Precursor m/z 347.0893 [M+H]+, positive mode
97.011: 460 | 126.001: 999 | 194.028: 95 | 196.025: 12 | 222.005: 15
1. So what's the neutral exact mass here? 346.0810
2. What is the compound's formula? C17H18N2O2S2
3. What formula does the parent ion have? C17H19N2O2S2+
4. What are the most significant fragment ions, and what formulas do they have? 194.028 C9H8NO2S+; 126.001 C5H4NOS+; 97.011 C5H5S+
5. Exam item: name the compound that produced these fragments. 5-cyclopropaneamido-N-cyclopropyl-N-[(thiophen-3-yl)methyl]thiophene-2-carboxamide
6. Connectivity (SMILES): O=C(Nc1ccc(C(=O)N(Cc2ccsc2)C2CC2)s1)C1CC1
7. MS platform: Bruker timsTOF Pro 2
8. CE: 40 eV
